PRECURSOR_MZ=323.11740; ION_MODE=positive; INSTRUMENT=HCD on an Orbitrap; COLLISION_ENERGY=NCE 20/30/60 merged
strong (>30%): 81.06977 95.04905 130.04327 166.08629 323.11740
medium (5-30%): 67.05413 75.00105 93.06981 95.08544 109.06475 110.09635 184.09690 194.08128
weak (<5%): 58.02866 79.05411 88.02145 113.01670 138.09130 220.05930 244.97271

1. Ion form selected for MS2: [M+H]+
2. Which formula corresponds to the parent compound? C14H18N4O3S
3. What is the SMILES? C1(=O)C2CCCCC2C(=O)N1CC(=O)Nc1nnc(CC)s1
